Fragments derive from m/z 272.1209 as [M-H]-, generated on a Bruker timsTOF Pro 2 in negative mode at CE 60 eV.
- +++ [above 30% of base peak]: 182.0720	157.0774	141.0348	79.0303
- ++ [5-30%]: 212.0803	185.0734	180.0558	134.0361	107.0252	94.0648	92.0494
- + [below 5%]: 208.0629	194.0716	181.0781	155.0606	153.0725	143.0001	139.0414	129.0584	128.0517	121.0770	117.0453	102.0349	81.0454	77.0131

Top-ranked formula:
C15H16FN3O
Assigned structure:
N1(C(=O)c2[nH]nc(-c3ccccc3)c2C)CC(CF)C1
Name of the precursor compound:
5-[3-(fluoromethyl)azetidine-1-carbonyl]-4-methyl-3-phenyl-1H-pyrazole
